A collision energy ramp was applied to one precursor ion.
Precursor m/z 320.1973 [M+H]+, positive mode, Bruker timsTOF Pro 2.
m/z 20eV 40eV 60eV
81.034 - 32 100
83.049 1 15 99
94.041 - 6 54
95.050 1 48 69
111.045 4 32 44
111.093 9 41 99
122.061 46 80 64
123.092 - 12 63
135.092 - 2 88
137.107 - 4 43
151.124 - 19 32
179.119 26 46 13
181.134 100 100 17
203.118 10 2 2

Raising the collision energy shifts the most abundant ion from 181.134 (C10H17N2O+) to 81.034 (C5H5O+).
Neutral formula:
C17H25N3O3
Resolved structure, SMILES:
Cc1nn(C)c(C)c1C1OCCC1CNCc1ccc(CO)o1
